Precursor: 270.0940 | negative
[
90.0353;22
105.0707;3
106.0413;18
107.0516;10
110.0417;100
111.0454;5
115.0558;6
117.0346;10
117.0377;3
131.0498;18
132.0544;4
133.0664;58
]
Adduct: [M-H]-
Formula: C16H14FNO2
Groups: amide, benzene ring, aryl fluoride
Smiles: O=C(Nc1ccc(F)cc1)C1CCOc2ccccc21
Instrument: Bruker timsTOF Pro 2
Collision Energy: 60 eV
Ccs: 162.9
